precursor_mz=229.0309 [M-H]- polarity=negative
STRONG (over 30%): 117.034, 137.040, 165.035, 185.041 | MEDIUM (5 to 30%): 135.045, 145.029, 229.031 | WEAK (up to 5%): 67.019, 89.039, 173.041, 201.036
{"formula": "C10H8F2O4", "precursor_ion": "C10H7F2O4-", "neutral_losses": "CO2 (carbon dioxide) to 185.041", "smiles": "O=C(O)C1Cc2ccc(OC(F)F)cc2O1", "instrument": "Orbitrap ID-X", "collision_energy": "NCE 30"}
